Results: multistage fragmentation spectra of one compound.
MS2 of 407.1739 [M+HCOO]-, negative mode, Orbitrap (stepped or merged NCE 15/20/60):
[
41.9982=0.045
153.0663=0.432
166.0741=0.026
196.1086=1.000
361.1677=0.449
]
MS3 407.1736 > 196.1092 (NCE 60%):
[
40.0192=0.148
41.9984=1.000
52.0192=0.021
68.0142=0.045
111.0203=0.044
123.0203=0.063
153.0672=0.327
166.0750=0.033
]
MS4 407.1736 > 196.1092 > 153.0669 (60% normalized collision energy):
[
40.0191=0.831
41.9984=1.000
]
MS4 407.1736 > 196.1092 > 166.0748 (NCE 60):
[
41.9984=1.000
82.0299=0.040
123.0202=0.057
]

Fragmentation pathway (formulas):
C19H24FN4O5- -(C10H10FNO3)-> C9H14N3O2- -(C2H5N)-> C7H9N2O2-
C19H24FN4O5- -(C10H10FNO3)-> C9H14N3O2- -(CH4N)-> C8H10N2O2-
1. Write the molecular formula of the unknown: C18H23FN4O3
2. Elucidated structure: C(=O)(Nc1ccc(CC)c(F)c1)N1CCC2(C1)NC(=O)N(C(C)C)C2=O
